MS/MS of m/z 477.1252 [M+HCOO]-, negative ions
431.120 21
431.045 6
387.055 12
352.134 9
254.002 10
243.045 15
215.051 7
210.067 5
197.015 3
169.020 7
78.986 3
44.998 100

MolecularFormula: C22H25ClN2O3S. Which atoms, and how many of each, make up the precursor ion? C23H26ClN2O5S-. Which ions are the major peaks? 431.120 C22H24ClN2O3S-, 78.986 CH3O2S-. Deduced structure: CS(=O)(=O)N(Cc1ccccc1Cl)c1ccc(C(=O)NC2CC3CCC2C3)cc1. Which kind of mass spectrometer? Orbitrap ID-X, MSn scans merged into one pseudo-MS2. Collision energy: NCE 15/20/40/60 merged.
